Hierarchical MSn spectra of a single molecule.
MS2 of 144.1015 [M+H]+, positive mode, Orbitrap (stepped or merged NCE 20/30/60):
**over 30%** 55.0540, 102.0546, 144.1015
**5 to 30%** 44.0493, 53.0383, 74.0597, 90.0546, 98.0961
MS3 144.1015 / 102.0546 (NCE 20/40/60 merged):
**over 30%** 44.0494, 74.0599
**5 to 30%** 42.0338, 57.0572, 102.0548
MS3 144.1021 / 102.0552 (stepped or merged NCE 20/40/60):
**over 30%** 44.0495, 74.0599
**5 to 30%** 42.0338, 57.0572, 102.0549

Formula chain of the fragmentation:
C7H14NO2+, minus C3H6 gives C4H8NO2+
C7H14NO2+, minus C3H6 gives C4H8NO2+
1. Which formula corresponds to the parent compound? C7H13NO2
2. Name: 2-[cyclobutyl(methyl)amino]acetic acid
3. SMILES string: C1CCC1N(C)CC(=O)O
